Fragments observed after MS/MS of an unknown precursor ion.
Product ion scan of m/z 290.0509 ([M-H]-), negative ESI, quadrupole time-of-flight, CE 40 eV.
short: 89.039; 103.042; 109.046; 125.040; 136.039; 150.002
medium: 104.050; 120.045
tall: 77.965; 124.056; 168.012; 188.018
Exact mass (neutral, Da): 291.0577. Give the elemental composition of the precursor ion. C11H13FNO5S-. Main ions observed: 188.018 C7H7FNO2S-; 168.012 C7H6NO2S-; 150.002 C7H4NOS-; 109.046 C7H6F-; 77.965 NO2S-. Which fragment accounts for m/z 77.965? NO2S-. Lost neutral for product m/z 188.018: C4H6O3. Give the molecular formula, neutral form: C11H14FNO5S. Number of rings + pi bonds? 5. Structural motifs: carboxylic acid; alcohol; sulfonamide; benzene ring; aryl fluoride. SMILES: Cc1cccc(S(=O)(=O)NCC(C)(O)C(=O)O)c1F.
